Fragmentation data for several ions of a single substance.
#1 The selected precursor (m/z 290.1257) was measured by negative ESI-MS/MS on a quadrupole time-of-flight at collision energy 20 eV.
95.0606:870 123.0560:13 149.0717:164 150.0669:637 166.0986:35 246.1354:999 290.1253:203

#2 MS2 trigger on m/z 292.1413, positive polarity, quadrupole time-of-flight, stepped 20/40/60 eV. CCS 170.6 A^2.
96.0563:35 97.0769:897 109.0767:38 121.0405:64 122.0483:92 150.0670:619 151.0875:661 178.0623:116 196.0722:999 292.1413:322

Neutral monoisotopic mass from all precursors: 291.1330 from 290.1257 as [M-H]-, 291.1340 from 292.1413 as [M+H]+.
Q: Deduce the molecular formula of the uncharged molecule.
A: C13H17N5O3
Q: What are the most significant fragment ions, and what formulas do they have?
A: from the [M-H]- precursor, 246.1354 C12H16N5O-; 166.0986 C8H12N3O-; 150.0669 C7H8N3O-; 149.0717 C8H9N2O-; 95.0606 C5H7N2-
Q: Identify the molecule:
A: 2-{4-[3-(3,5-dimethyl-1H-pyrazol-1-yl)propanamido]-1H-pyrazol-1-yl}acetic acid
Q: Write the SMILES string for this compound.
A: Cc1cc(C)n(CCC(=O)Nc2cnn(CC(=O)O)c2)n1
